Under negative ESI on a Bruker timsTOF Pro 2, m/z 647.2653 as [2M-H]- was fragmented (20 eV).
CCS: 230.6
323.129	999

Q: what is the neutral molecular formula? C13H20N6O2S
Main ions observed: 323.129 C13H19N6O2S-
